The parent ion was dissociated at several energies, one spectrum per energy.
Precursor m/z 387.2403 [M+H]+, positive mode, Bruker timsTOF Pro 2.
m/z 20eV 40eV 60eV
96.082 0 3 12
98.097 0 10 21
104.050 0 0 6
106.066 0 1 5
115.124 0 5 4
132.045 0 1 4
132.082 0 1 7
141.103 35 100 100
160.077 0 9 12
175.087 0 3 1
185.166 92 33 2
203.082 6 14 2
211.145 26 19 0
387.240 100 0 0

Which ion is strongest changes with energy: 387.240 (C21H31N4O3+) at the low end, 141.103 (C7H13N2O+) at the high end.
Assigned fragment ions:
211.145 C11H19N2O2+; 203.082 C11H11N2O2+; 185.166 C10H21N2O+; 160.077 C10H10NO+; 141.103 C7H13N2O+; 98.097 C6H12N+; 96.082 C6H10N+
Suggest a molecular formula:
C21H30N4O3
Resolved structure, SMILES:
CC(C)C(=O)NCC1CCCN(C(=O)NC2CCN(c3ccccc3)C2=O)C1
